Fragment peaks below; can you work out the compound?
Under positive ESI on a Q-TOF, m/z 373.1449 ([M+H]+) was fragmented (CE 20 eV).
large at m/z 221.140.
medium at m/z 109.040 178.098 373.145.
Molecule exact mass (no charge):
372.1368
What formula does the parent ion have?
C17H21N6O2S+
Best-fit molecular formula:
C17H20N6O2S
Structure, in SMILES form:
Cn1cc(C(=O)NC2CCN(Cc3nc(-c4ccsc4)no3)CC2)cn1
